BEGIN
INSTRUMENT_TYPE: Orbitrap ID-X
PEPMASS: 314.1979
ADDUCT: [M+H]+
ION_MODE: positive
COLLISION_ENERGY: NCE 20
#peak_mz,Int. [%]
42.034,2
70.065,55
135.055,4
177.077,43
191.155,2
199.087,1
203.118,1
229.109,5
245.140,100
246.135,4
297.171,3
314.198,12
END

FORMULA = C17H23N5O
PRECURSOR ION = C17H24N5O+
GROUPS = primary amine, pyridine
SMILES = CN(c1cc(-c2nc(C3(N)CCC3)no2)ccn1)C1CCCC1
NAME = 4-[3-(1-aminocyclobutyl)-1,2,4-oxadiazol-5-yl]-N-cyclopentyl-N-methylpyridin-2-amine
